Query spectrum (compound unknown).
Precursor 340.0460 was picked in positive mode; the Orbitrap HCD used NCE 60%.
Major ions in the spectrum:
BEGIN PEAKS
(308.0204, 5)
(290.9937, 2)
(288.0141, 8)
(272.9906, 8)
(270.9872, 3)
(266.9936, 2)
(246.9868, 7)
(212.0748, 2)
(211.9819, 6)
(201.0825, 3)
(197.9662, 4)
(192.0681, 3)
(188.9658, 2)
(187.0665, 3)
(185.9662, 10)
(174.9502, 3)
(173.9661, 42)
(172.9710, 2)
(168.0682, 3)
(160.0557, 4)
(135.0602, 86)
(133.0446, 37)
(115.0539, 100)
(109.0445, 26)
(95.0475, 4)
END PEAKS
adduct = [M+H]+
formula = C14H15BrFN3O
smiles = COC(C)(CNc1ncc(Br)cn1)c1ccccc1F
